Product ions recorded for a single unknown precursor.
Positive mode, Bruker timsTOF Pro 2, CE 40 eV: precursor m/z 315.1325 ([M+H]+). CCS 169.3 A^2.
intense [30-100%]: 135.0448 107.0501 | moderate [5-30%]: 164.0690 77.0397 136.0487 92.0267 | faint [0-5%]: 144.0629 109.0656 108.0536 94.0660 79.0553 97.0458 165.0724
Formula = C15H17F3N2O2
Smiles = COc1cccc(C(=O)NCC23CNCC2(C(F)(F)F)C3)c1
